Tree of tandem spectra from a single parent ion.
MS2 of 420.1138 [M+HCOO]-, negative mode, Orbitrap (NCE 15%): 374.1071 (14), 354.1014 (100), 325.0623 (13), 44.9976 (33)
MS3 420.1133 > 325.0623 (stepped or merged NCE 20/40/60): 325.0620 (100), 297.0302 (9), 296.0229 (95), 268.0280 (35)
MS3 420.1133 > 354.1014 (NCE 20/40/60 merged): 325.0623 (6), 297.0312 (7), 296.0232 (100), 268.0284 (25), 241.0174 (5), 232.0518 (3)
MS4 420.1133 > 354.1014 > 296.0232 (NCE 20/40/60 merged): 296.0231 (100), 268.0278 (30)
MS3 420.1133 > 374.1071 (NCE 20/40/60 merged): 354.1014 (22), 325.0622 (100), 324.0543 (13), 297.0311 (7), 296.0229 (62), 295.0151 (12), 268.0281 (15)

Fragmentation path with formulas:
C20H20ClFN3O4- -(CH3FO2)-> C19H17ClN3O2- -(C4H10)-> C15H7ClN3O2-
C20H20ClFN3O4- -(CH2O2)-> C19H18ClFN3O2-
{"formula": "C19H19ClFN3O2", "smiles": "CCOc1cc2ncnc(NCc3c(F)cccc3Cl)c2cc1OCC"}
